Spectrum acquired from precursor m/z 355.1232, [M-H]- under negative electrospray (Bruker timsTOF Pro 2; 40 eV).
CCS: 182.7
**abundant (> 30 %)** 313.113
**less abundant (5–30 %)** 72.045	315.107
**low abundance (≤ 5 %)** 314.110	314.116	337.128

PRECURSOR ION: C17H21ClFN2O3-
FRAGMENTS: 313.113 C15H19ClFN2O2-; 72.045 C3H6NO-
NEUTRAL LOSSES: C2H2O (ketene) to 313.113
FORMULA: C17H22ClFN2O3
SMILES: CC(=O)N(CC(=O)O)C1CCCN(Cc2ccc(F)cc2Cl)CC1
